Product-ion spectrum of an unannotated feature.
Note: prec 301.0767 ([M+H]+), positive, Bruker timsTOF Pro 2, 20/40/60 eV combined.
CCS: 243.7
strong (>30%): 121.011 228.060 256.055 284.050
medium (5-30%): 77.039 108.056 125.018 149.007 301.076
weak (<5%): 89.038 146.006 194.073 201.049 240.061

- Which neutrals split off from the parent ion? H3N (ammonia) to 284.050, CH3NO (formamide (or NH3 + CO)) to 256.055
- What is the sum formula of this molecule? C14H12N4O2S
- Annotated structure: Cn1cc(-c2nc(-c3ccc(O)c(C(N)=O)c3)cs2)cn1
- Known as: 2-hydroxy-5-[2-(1-methyl-1H-pyrazol-4-yl)-1,3-thiazol-4-yl]benzamide
